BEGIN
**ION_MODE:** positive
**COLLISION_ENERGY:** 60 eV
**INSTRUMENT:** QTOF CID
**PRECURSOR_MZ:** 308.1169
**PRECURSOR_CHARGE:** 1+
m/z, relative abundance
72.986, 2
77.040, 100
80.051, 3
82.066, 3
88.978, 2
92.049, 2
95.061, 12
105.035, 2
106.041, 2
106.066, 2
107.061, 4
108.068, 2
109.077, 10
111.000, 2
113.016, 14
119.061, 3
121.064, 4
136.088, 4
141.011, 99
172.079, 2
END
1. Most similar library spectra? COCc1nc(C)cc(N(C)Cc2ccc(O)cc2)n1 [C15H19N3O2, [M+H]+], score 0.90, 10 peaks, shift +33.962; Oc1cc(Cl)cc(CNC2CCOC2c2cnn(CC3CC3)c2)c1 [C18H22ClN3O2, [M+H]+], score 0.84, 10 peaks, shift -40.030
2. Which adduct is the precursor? [M+H]+
3. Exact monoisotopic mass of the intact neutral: 307.1088
4. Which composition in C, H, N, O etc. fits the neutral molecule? C15H18ClN3O2
5. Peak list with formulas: 141.011 C7H6ClO+; 113.016 C6H6Cl+; 109.077 C6H9N2+; 95.061 C5H7N2+; 77.040 C6H5+
6. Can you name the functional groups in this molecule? phenol; secondary amine; benzene ring; pyrazole; aryl chloride
7. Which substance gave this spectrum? rac-3-chloro-5-({[(2R,3S)-2-(1-methyl-1H-pyrazol-4-yl)oxolan-3-yl]amino}methyl)phenol
8. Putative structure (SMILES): Cn1cc(C2OCCC2NCc2cc(O)cc(Cl)c2)cn1
